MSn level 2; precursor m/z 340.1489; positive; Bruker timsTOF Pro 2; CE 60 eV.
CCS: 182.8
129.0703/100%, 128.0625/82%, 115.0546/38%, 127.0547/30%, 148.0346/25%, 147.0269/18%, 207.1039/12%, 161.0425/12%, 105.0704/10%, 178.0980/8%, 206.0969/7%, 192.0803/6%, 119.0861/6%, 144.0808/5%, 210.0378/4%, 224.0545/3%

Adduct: [M+H]+
Candidate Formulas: C24H18FN (-2.1 ppm), C19H21N3OS (+3.2 ppm), C11H25N5O3S2 (+5.1 ppm), C19H18FN3O2 (+9.8 ppm); 50 CHNOPSFCl formulas within 10 ppm
Formula: C19H21N3OS
Fragments: 105.0704 C8H9+
Name: 4-[4-(2,5-dimethylphenyl)-1,3-thiazol-2-yl]-5,6-diethyl-2,3-dihydropyridazin-3-one
Smiles: c1(-c2c(CC)c(CC)n[nH]c2=O)nc(-c2cc(C)ccc2C)cs1
